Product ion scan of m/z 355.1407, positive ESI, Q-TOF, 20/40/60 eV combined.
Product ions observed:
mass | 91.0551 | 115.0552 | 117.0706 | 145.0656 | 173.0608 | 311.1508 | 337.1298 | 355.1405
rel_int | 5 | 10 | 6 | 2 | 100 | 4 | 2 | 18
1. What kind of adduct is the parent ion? [M+H]+
2. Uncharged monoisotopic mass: 354.1328
3. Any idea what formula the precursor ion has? C18H19N4O4+
4. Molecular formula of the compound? C18H18N4O4
5. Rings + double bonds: 12
6. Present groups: carboxylic acid, amide, benzene ring, furan
7. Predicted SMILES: Cc1cc2occ(C(=O)N3Cc4nnc(C)n4CC3C(=O)O)c2cc1C
